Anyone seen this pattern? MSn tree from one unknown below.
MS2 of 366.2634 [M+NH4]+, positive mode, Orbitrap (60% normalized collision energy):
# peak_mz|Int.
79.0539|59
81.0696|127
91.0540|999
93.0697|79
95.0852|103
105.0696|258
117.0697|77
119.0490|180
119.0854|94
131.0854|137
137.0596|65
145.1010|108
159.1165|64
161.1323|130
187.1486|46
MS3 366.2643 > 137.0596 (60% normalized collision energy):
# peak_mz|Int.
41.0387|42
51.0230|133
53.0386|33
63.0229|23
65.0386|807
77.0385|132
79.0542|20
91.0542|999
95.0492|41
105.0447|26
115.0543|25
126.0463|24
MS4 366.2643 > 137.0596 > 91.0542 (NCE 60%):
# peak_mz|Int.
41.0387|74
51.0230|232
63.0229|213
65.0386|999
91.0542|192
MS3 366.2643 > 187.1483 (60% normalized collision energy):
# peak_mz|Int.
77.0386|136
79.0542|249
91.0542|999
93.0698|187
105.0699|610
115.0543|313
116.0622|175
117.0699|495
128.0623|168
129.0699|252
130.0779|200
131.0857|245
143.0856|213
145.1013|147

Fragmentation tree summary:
C21H36NO4+ -(C13H27NO2)-> C8H9O2+ -(CH2O2)-> C7H7+
C21H36NO4+ -(C7H17NO4)-> C14H19+
Formula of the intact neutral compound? C21H32O4. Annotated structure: C=C(C(=O)O)C1CC(OC(=O)CC(C)CC)C2(C)CCCC(=C)C2C1.
